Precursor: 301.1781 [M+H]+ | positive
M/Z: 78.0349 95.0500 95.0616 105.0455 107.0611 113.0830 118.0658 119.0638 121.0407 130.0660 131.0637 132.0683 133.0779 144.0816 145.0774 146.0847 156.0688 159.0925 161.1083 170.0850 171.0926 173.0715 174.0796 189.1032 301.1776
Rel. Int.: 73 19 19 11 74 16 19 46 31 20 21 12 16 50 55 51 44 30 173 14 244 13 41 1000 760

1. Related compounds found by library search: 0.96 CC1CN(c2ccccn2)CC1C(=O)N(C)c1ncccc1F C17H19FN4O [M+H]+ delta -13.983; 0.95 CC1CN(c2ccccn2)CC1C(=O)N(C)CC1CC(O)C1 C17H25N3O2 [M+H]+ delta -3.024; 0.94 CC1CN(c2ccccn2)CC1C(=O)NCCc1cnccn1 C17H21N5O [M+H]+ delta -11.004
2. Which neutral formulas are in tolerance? C12H21FN6O2 (-0.6 ppm), C7H22ClFN10 (+2.3 ppm), C15H20N6O (+3.2 ppm), C10H26FN4O3P (-6.1 ppm); 22 CHNOPSFCl formulas within 10 ppm
3. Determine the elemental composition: C15H20N6O
4. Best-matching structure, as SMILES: CC1CN(c2ccccn2)CC1C(=O)N(C)Cc1nnc[nH]1
5. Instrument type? Bruker timsTOF Pro 2
6. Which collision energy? 20/40/60 eV combined
7. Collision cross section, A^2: 168.4
